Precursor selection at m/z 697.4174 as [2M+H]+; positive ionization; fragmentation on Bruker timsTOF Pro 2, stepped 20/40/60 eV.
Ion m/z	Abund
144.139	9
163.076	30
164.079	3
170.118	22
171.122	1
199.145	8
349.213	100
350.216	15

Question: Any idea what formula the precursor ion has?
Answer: C38H57N4O8+
Question: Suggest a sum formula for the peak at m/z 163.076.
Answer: C10H11O2+
Question: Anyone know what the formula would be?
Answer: C19H28N2O4
Question: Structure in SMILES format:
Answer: CC(C)COC1CCN(C(=O)NCc2ccc3c(c2)OCCCO3)C1
